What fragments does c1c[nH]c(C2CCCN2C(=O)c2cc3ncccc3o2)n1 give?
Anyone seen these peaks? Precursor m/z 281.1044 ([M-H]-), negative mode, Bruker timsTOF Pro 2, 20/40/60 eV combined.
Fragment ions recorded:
MZ, I(rel) %
118.030, 100
281.105, 53
162.067, 43
119.062, 37
161.036, 14
117.046, 7
90.034, 6
107.062, 5
